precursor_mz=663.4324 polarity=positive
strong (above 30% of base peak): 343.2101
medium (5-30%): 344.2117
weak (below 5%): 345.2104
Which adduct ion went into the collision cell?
[2M+Na]+
What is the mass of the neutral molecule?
320.2212
Give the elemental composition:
C17H28N4O2
What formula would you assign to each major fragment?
343.2101 C17H28N4NaO2+
Instrument:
Bruker timsTOF Pro 2
CE:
40 eV
CCS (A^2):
246.4
